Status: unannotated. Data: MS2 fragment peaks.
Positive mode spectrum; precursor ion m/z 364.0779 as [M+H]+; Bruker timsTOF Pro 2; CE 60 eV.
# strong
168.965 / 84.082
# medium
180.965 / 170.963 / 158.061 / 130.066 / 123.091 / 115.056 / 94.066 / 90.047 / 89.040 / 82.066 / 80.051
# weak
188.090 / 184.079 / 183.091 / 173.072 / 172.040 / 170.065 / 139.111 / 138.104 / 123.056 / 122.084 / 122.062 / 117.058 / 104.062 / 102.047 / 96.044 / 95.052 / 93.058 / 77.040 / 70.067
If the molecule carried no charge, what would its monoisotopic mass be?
363.0695
PRECURSOR_FORMULA:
C15H19BrN5O+
Marker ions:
84.082 = tetrahydropyridinium (piperidine type), 77.040 = phenyl
What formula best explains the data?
C15H18BrN5O
Determine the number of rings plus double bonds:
9
Notes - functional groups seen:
amide; secondary amine; benzene ring; piperidine; aryl bromide
Propose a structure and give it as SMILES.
O=C(NCc1ccccc1Br)c1cn(C2CCNCC2)nn1
Compound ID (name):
N-[(2-bromophenyl)methyl]-1-(piperidin-4-yl)-1H-1,2,3-triazole-4-carboxamide
